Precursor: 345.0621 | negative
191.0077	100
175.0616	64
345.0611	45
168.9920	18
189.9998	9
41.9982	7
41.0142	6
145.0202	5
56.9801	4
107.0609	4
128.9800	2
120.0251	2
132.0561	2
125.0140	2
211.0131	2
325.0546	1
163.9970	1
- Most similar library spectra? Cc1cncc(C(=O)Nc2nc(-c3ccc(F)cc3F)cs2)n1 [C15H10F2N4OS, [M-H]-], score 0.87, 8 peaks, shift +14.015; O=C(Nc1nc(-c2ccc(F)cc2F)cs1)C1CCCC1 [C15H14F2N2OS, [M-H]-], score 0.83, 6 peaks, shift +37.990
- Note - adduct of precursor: [M-H]-
- Formulas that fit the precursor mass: C16H12F2N4OS (-1.8 ppm), C15H16F2O5S (+2.1 ppm), C12H24Cl2N2OS2 (-3.9 ppm), C12H15ClN4O6 (+3.9 ppm); 55 CHNOPSFCl formulas within 5 ppm
- Which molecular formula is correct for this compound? C16H12F2N4OS
- Which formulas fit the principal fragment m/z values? 191.0077 C9H4FN2S-; 189.9998 C9H3FN2S-; 107.0609 C6H7N2-; 41.9982 CNO-
- Which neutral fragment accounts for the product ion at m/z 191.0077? C7H7FN2O
- Count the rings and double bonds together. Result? 12
- Write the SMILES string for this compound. Cc1ncnc(C(=O)Nc2nc(-c3ccc(F)cc3F)cs2)c1C
- MS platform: Orbitrap ID-X, MSn scans merged into one pseudo-MS2
- Which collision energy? NCE 20/40/45/60 merged
